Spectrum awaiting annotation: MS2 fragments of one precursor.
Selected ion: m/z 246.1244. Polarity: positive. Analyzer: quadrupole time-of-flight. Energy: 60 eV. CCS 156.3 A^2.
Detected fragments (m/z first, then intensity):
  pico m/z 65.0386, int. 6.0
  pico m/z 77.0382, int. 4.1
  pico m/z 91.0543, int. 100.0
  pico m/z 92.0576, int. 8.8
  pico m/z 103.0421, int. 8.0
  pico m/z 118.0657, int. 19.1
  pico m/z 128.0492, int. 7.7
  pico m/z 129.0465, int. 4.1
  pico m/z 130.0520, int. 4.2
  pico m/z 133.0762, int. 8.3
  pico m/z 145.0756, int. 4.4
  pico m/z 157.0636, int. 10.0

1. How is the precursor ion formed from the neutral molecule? [M+H]+
2. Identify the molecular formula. C13H15N3O2
3. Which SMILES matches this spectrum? CCOC(=O)c1ncn(-c2ccc(C)cc2)c1N
